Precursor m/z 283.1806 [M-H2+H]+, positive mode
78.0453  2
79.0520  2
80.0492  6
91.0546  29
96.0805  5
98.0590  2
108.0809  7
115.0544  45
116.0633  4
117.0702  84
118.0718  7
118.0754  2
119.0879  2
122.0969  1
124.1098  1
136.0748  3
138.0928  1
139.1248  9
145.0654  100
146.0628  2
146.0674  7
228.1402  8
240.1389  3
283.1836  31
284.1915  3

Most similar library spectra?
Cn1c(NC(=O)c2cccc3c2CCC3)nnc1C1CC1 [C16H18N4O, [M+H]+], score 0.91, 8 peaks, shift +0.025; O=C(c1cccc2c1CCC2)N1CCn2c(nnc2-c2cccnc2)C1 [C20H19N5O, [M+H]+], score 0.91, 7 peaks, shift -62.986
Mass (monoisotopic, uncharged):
284.1889
Formula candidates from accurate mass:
C18H24N2O (+0.4 ppm), C8H22F2N8O (+1.8 ppm), C11H21FN8 (+5.8 ppm); 10 CHNOPSFCl formulas within 10 ppm
Proposed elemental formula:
C18H24N2O
For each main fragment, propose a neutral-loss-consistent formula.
145.0654 C10H9O+, 117.0702 C9H9+, 115.0544 C9H7+
What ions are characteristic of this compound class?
91.0546 = benzyl/tropylium
Predicted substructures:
amide; secondary amine; benzene ring; piperidine; pyrrolidine
Resolved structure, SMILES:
O=C(c1cccc2c1CCC2)N1CCCC2(CCNC2)C1
Instrument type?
Bruker timsTOF Pro 2
CE:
20/40/60 eV combined
CCS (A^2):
176.3
